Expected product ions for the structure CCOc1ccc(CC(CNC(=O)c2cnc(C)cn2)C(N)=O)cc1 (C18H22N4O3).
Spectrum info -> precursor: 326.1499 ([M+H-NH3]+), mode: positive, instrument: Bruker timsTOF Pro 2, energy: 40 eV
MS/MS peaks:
Small (up to 5%):
77.039 [C6H5+] 161.097 [C11H13O+] 115.054 [C9H7+]
Medium (5 to 30%):
93.045 [C5H5N2+] 121.040 [C6H5N2O+] 161.060 [C10H9O2+] 79.055 [C6H7+] 150.067 [C7H8N3O+] 138.066 [C6H8N3O+]
Large (over 30%):
107.049 [C7H7O+] 133.065 [C9H9O+] 135.081 [C9H11O+] 189.091 [C12H13O2+] 105.070 [C8H9+]
